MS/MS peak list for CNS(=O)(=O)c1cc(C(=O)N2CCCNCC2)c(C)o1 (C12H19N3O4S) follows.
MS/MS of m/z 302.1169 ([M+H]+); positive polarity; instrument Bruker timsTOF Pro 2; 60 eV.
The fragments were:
strong (>30%): 109.029 [C6H5O2+] 202.018 [C7H8NO4S+] 128.965 108.021 97.029
medium (5-30%): 80.026 93.996 [CH4NO2S+] 82.065 [C5H8N+] 68.049 [C4H6N+] 95.036 78.002 [CH4NOS+] 110.061 [C6H8NO+]
CCS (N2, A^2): 178.2
